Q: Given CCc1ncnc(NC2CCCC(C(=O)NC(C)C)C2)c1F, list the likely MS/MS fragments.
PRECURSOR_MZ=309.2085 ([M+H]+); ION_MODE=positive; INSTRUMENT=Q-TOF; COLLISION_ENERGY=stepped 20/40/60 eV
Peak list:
309.210: I = 999 <C16H26FN4O+>
250.136: I = 426 <C13H17FN3O+>
229.145: I = 35
222.141: I = 56 <C12H17FN3+>
180.094: I = 39 <C9H11FN3+>
168.057: I = 81
143.077: I = 85
142.078: I = 923 <C6H9FN3+>
127.055: I = 415
115.067: I = 22
100.043: I = 51
81.070: I = 37 <C6H9+>
